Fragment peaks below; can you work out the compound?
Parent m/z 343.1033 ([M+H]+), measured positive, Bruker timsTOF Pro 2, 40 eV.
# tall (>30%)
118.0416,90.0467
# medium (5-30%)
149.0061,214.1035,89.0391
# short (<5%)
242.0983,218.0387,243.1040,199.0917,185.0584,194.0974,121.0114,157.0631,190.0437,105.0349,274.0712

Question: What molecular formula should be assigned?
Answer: C17H15FN4OS
Question: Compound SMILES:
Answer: Cc1ccc(NC(=O)c2ccc(CSc3nnc[nH]3)cc2)c(F)c1
